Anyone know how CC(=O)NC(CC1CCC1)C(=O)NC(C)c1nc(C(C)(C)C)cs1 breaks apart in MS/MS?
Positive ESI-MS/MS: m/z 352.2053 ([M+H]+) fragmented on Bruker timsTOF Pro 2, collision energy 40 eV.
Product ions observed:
81.0699 26 C6H9+
98.0968 505 C6H12N+
140.1075 77 C8H14NO+
152.0537 24 C8H10NS+
153.0614 84 C8H11NS+
168.0850 999 C9H14NS+
170.0817 55
